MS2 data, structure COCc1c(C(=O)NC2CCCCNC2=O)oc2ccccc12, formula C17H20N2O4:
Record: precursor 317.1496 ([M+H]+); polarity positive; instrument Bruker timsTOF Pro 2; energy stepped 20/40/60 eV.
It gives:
#mass;abundance;label
285.123;100;C16H17N2O3+
84.081;43;C5H10N+
156.045;14;C10H6NO+
174.055;11;C10H8NO2+
131.050;6;C9H7O+
159.044;5;C10H7O2+
257.130;4;C15H17N2O2+
128.049;2;C9H6N+
